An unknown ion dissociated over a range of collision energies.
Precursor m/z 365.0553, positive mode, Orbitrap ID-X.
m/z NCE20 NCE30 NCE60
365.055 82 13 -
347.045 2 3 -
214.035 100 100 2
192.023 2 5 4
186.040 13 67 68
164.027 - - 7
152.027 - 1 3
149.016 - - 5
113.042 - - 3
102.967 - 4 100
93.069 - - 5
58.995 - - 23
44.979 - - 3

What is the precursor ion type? [M+H]+
Label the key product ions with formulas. 214.035 C9H12NOS2+; 186.040 C8H12NS2+; 58.995 C2H3S+
Empirical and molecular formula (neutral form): C15H16N4OS3
Suggested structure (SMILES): CC(C)(C)c1csc(SCC(=O)Nc2cccc3nsnc23)n1
